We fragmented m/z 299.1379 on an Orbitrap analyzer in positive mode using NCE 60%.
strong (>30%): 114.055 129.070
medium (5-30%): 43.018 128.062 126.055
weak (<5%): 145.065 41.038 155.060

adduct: [M+H]+
formula: C17H18N2O3
smiles: Cc1cc(COCC(=O)N2C3CCC2c2ccccc23)no1
